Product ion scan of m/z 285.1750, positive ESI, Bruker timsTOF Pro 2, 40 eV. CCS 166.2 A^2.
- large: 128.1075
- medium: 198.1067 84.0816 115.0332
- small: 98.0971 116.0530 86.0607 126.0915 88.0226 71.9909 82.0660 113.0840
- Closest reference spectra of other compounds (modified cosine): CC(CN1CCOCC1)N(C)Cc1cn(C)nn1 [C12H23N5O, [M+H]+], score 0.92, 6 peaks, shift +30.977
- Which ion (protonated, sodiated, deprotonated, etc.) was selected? [M+H]+
- Formula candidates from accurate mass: C13H24N4OS (+2.3 ppm), C18H21FN2 (-4.1 ppm), C14H25N2O2P (+8.3 ppm); 11 CHNOPSFCl formulas within 10 ppm
- Candidate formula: C13H24N4OS
- In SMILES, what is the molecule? N(c1nc(C(C)(C)C)ns1)C(C)CN1CCOCC1
